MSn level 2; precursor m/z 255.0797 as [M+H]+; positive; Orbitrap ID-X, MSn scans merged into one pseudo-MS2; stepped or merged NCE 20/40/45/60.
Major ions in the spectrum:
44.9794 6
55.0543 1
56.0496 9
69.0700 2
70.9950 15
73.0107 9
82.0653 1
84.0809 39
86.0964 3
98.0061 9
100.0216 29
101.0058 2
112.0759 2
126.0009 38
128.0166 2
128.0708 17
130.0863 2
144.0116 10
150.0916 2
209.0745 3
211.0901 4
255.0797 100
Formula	C11H14N2O3S
Smiles	Cc1ncsc1C(=O)N1CCCCC1C(=O)O
